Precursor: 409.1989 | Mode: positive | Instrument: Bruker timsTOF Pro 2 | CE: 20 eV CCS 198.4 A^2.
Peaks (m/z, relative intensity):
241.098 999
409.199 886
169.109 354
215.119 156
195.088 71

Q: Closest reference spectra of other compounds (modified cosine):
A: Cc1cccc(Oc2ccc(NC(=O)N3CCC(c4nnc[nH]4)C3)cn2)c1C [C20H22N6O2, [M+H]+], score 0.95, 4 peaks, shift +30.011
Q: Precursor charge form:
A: [M+H]+
Q: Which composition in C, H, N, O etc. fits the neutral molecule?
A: C21H24N6O3
Q: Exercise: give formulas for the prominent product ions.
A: 241.098 C14H13N2O2+, 215.119 C13H15N2O+, 169.109 C7H13N4O+
Q: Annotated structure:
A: Cc1ccc(Oc2ccc(NC(=O)N3CCC(c4nc(=O)[nH][nH]4)CC3)cn2)cc1C
